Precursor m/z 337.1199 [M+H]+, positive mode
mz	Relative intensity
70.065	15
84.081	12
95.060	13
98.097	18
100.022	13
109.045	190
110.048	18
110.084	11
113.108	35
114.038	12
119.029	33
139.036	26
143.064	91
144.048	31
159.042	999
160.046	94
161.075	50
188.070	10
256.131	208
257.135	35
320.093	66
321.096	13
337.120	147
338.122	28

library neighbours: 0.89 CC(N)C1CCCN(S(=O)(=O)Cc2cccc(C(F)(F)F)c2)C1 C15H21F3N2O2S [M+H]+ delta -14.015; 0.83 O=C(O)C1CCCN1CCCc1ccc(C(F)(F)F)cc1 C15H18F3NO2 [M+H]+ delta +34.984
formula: C14H19F3N2O2S
neutral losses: H3N (ammonia) to 320.093
smiles: CC1CC(N)CCN1S(=O)(=O)Cc1cccc(C(F)(F)F)c1
instrument: Bruker timsTOF Pro 2
collision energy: 20/40/60 eV combined
ccs: 173.1
